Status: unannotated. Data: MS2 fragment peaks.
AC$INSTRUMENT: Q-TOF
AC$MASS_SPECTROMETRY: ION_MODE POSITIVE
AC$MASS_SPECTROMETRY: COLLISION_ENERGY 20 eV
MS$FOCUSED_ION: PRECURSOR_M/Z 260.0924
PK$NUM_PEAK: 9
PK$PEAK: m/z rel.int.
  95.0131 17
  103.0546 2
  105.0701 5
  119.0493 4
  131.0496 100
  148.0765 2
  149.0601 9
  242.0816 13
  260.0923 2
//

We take [M+H]+, so the intact neutral weighs 260.0924 - 1.0073 = 259.0851 Da.
22 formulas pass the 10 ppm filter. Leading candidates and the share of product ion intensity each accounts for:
C14H13NO4 +2.6 ppm, 100%
C8H14N5O3P +6.6 ppm, 91%
C7H10FN7O3 +8.5 ppm, 90%
best_formula=C14H13NO4 ppm_error=+2.6 rdbe=9
Fragment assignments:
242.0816 C14H12NO3+, loss of water (H2O)
149.0601 C9H9O2+, loss of C5H5NO2
131.0496 C9H7O+, loss of C5H7NO3
119.0493 C8H7O+, loss of C6H7NO3
105.0701 C8H9+, loss of C6H5NO4
95.0131 C5H3O2+, loss of C9H11NO2
It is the C14H13NO4 compound drawn as O=C(O)c1ccc(CCNC(=O)c2ccoc2)cc1.
